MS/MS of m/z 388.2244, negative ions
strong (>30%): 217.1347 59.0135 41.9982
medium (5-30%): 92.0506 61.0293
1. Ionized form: [M-H]-
2. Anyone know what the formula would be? C21H31N3O4
3. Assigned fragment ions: 217.1347 C13H17N2O-; 92.0506 C6H6N-; 61.0293 C2H5O2-; 59.0135 C2H3O2-; 41.9982 CNO-
4. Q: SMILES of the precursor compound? O=C(Nc1ccc(C(=O)N2CCCCCC2)cc1)N1CCC(OCCO)CC1
5. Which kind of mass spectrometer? Orbitrap ID-X
6. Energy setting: NCE 60
